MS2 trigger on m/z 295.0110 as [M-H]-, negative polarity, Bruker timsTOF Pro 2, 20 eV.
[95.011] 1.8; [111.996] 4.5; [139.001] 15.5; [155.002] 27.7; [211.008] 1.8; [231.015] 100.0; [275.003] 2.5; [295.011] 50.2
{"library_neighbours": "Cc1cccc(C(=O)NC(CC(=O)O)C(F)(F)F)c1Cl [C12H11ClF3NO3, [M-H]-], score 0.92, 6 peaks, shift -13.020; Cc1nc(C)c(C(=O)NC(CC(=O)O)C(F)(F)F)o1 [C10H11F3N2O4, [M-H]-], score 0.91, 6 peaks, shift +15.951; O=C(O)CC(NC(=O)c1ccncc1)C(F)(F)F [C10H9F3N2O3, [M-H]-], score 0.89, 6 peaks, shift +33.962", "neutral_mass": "296.0176", "formula": "C10H8ClF3N2O3", "precursor_ion": "C10H7ClF3N2O3-", "fragments": "231.015 C9H6ClF2N2O-; 155.002 C6H4ClN2O-; 139.001 C4H2F3O2-; 111.996 C5H3ClN-", "groups": "carboxylic acid, amide, pyridine, trifluoromethyl, aryl chloride", "smiles": "O=C(O)CC(NC(=O)c1ccncc1Cl)C(F)(F)F"}
